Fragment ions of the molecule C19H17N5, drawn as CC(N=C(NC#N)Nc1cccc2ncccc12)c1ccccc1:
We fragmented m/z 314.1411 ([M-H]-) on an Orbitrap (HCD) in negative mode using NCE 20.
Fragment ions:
41.014, 83 <CHN2-> / 143.061, 52 <C9H7N2-> / 170.072, 6 <C10H8N3-> / 314.140, 100 <C19H16N5->
